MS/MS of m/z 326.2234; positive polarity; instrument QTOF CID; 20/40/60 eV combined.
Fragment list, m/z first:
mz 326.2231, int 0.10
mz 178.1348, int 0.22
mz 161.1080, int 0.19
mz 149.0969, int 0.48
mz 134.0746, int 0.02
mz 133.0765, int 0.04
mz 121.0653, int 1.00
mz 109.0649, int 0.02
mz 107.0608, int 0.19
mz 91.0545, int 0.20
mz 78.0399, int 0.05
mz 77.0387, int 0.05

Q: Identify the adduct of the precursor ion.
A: [M+H]+
Q: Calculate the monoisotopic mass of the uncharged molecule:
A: 325.2154
Q: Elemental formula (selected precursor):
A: C20H28N3O+
Q: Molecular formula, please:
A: C20H27N3O
Q: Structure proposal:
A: CCC(NC1CCN(c2ccccn2)CC1)c1cccc(OC)c1
